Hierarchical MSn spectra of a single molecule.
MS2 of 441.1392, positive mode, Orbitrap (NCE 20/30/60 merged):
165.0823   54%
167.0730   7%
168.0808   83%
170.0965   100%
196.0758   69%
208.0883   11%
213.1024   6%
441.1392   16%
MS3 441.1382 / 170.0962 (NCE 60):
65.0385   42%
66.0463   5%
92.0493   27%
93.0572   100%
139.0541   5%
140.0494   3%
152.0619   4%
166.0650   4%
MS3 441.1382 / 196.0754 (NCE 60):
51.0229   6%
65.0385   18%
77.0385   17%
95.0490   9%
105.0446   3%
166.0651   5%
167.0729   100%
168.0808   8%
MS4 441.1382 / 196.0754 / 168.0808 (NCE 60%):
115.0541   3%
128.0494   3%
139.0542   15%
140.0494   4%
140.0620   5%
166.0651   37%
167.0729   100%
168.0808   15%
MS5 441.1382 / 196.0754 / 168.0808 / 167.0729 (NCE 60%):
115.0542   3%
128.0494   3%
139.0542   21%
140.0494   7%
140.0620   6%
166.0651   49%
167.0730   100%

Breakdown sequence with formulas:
C22H22FN4O3S+, minus C10H10FN3O3S gives C12H12N+
C22H22FN4O3S+, minus C9H12FN3O2S gives C13H10NO+, minus CO gives C12H10N+, minus H gives C12H9N+
1. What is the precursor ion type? [M+H]+
2. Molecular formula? C22H21FN4O3S
3. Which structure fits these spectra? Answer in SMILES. CN1c2ccc(F)cc2N(CCNC(=O)N(c2ccccc2)c2ccccc2)S1(=O)=O
